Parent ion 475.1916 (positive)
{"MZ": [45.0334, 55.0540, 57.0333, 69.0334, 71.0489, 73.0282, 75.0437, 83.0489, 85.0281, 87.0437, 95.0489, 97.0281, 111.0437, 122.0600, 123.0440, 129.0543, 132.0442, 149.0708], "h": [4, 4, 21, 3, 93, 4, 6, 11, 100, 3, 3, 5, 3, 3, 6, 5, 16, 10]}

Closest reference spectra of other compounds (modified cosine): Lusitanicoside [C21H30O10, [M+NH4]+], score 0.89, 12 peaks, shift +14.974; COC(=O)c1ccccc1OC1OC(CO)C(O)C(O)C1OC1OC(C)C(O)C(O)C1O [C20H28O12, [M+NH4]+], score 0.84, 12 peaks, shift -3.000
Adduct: [M+NH4]+
Which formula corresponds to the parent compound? C20H27NO11
Any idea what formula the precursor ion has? C20H31N2O11+
Groups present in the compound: phenol; alcohol; nitrile; glycoside; benzene ring
Best-matching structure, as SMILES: C1(C)OC(OC2C(OC(C#N)c3ccc(O)cc3)OC(CO)C(O)C2O)C(O)C(O)C1O
Instrument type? Orbitrap ID-X
Collision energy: 60% (normalized)
